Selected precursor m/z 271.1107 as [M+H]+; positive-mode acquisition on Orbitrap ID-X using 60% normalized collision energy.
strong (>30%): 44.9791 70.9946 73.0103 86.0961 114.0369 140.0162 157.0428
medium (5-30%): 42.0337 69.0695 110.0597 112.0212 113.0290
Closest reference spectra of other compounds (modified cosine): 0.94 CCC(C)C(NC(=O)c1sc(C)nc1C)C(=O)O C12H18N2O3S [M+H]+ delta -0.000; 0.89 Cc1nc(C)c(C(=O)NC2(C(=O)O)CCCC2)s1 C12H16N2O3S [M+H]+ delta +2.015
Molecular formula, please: C12H18N2O3S
Seeing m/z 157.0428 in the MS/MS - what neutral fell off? C6H10O2
How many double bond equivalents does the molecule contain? 5
What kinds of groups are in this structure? carboxylic acid, amide, thiazole
Structure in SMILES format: Cc1nc(C)c(C(=O)NC(C)(C(=O)O)C(C)C)s1
